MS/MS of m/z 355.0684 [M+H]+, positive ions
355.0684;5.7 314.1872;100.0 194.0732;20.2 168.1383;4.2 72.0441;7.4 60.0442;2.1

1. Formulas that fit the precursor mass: C11H19ClF3O5P (+0.1 ppm), C16H16ClFN2O2S (+1.7 ppm), C15H18Cl2F2O3 (+2.9 ppm); 73 CHNOPSFCl formulas within 5 ppm
2. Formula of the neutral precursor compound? C16H16ClFN2O2S
3. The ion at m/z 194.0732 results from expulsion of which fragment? C5H4FNO2S
4. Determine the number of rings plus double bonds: 9
5. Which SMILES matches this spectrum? O=S(=O)(c1cncc(F)c1)N1CCCC1Cc1ccccc1Cl
6. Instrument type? Orbitrap ID-X
7. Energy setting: NCE 15%
